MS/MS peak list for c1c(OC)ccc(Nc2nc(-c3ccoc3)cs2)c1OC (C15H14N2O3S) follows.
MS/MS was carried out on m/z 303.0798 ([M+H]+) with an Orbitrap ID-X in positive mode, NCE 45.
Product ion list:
97.010(5); 112.021(18); 137.016(100) C6H5N2S+; 138.067(6) C8H10O2+;
139.075(17) C8H11O2+; 140.016(20); 162.055(10); 165.011(19) C7H5N2OS+;
195.035(10); 215.082(4); 227.082(4); 243.059(6) C13H11N2OS+;
245.038(6) C12H9N2O2S+; 255.077(9); 259.054(5) C13H11N2O2S+; 260.062(11) C13H12N2O2S+;
270.047(4) C14H10N2O2S+; 271.054(6) C14H11N2O2S+; 288.057(5) C14H12N2O3S+; 303.080(18) C15H15N2O3S+
